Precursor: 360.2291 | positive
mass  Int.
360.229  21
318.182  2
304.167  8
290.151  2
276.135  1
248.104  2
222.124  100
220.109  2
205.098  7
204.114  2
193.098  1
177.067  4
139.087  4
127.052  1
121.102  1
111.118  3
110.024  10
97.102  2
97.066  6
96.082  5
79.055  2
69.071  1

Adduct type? [M+H]+
Formulas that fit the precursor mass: C20H29N3O3 (+2.6 ppm), C18H26FN7 (-4.3 ppm), C18H28F3N3O (+9.4 ppm); 27 CHNOPSFCl formulas within 10 ppm
Chemical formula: C20H29N3O3
Fragment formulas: 304.167 C16H22N3O3+; 222.124 C11H16N3O2+; 205.098 C11H13N2O2+; 177.067 C9H9N2O2+; 139.087 C7H11N2O+; 110.024 C5H4NO2+; 97.066 C6H9O+; 96.082 C6H10N+
Mass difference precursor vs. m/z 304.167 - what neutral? C4H8
Anyone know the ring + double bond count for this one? 8
Identify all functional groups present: amide; piperazine; pyrrolidine
Give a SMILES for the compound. C12CCC(CN(C(=O)CC3C(C)(C)C3(C)C)C1)N2C(=O)c1ocnc1C
Instrument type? Bruker timsTOF Pro 2
Collision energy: 40 eV
Collision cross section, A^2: 189.7
